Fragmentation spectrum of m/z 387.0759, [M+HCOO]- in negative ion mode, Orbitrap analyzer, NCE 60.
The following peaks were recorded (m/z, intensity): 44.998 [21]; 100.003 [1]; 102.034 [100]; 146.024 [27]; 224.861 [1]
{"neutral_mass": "342.0771", "candidate_formulas": "C18H15ClN2O3 (+1.7 ppm), C16H14N4O3S (-2.8 ppm), C10H19ClN4O5S (+3.6 ppm); 52 CHNOPSFCl formulas within 5 ppm", "formula": "C18H15ClN2O3", "fragments": "102.034 C7H4N-; 44.998 CHO2-", "rdbe": "12", "smiles": "N#Cc1ccc(C(=O)OCC(=O)NCCc2ccc(Cl)cc2)cc1"}
